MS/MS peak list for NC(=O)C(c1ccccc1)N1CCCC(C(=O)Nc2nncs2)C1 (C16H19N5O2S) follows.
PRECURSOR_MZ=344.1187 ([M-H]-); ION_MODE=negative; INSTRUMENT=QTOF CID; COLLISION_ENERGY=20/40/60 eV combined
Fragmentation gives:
- 344.1197 100 = C16H18N5O2S-
- 242.1301 33 = C14H16N3O-
- 285.1361 32
- 240.1146 11 = C14H14N3O-
- 299.0969 9 = C15H15N4OS-
- 99.9978 9 = C2H2N3S-
